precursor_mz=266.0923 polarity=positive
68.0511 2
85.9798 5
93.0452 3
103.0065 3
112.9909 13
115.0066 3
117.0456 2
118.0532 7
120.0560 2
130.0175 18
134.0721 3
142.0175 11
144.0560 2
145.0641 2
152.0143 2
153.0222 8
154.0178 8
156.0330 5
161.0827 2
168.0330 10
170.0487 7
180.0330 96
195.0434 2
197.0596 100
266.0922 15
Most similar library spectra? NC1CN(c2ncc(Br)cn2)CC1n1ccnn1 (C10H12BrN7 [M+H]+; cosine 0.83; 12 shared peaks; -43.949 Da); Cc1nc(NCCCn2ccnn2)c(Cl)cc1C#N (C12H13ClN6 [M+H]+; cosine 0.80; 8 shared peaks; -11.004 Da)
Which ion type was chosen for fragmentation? [M+H]+
Possible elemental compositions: C9H16ClF4NO (-2.4 ppm), C10H12ClN7 (+2.8 ppm), C8H11N9S (-3.0 ppm), C10H11F4N3O (+4.5 ppm); 24 CHNOPSFCl formulas within 10 ppm
Identify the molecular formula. C10H12ClN7
Write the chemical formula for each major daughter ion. 197.0596 C8H10ClN4+; 180.0330 C8H7ClN3+; 168.0330 C7H7ClN3+; 154.0178 C6H5ClN3+; 153.0222 C7H6ClN2+; 142.0175 C5H5ClN3+; 130.0175 C4H5ClN3+; 112.9909 C4H2ClN2+
Suggested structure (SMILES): NC1CN(c2ncc(Cl)cn2)CC1n1ccnn1
Which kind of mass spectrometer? Bruker timsTOF Pro 2
Collision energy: 20/40/60 eV combined
CCS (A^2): 161.5
